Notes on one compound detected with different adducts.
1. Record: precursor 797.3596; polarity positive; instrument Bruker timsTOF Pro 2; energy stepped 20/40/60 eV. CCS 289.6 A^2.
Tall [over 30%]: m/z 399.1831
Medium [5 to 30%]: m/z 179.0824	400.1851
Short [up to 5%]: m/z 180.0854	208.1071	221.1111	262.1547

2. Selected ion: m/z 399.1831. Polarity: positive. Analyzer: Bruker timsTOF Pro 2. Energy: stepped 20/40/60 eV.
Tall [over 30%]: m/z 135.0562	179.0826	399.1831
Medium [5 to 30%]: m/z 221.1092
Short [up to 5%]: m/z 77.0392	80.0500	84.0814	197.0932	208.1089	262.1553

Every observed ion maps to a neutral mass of 398.1762 from 797.3596 as [2M+H]+, 398.1758 from 399.1831 as [M+H]+.
Formula: C21H23FN4O3
Fragments: from the [M+H]+ precursor, 262.1553 C14H20N3O2+, 221.1092 C12H14FN2O+
Smiles: CC1Cc2c(C(=O)N3CCC(Oc4ccc(C#N)cc4F)CC3)n[nH]c2C(C)O1
